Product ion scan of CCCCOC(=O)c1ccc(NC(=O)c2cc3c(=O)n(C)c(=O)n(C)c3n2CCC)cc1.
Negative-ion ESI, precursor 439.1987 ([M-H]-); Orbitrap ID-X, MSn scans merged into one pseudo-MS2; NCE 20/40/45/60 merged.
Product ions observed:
41.9983:32 91.0299:62 93.0456:43 106.0170:69 119.0247:71 121.0404:55 134.0119:53 134.0355:268 163.0380:727 176.0457:121 178.0613:999 397.1499:32 439.1964:154
